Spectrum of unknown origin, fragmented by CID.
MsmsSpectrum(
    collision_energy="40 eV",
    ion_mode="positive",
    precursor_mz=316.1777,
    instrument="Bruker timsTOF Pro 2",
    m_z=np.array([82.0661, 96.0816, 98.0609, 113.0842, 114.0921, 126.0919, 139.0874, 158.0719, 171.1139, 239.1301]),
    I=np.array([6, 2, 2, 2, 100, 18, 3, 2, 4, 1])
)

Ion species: [M+H]+. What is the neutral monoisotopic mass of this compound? 315.1695. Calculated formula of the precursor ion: C16H22N5O2+. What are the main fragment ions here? 171.1139 C8H15N2O2+, 126.0919 C7H12NO+, 114.0921 C6H12NO+, 82.0661 C5H8N+. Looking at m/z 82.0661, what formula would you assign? C5H8N+. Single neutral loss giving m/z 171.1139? C8H7N3. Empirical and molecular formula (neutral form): C16H21N5O2. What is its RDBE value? 9. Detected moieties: amide, methoxy, tertiary amine, benzene ring, pyrrolidine. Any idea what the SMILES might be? c1ccc(-n2ncnc2CN2CCCC2(COC)C(N)=O)cc1.
